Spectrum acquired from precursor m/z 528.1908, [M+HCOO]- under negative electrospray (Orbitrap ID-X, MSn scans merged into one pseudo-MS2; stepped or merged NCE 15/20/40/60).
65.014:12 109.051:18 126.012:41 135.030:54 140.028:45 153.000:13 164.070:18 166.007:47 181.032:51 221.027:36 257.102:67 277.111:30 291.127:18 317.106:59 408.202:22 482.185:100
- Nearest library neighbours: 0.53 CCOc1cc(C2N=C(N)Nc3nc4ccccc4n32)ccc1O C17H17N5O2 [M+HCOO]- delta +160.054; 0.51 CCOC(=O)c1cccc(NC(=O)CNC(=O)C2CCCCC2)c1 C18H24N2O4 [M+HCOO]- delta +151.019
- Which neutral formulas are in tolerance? C13H29ClF3N9O5 (-1.3 ppm), C20H31F2NO10 (+2.1 ppm), C20H34FNO9S (-2.6 ppm), C24H29N5O4S (-3.0 ppm); 124 CHNOPSFCl formulas within 5 ppm
- What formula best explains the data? C24H29N5O4S
- Peak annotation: 482.185 C24H28N5O4S-; 221.027 C11H9O3S-; 166.007 C6H4N3OS-; 140.028 C5H6N3S-; 126.012 C4H4N3S-
- Chemical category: Benzenoids > Benzene and substituted derivatives > Benzoic acids and derivatives
- What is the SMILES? CCOC(=O)c1ccc(NC(=O)CSc2cc(N3CCC(C(=O)NC4CC4)CC3)ncn2)cc1
- Annotated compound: ETHYL 4-[2-({6-[4-(CYCLOPROPYLCARBAMOYL)PIPERIDIN-1-YL]PYRIMIDIN-4-YL}SULFANYL)ACETAMIDO]BENZOATE
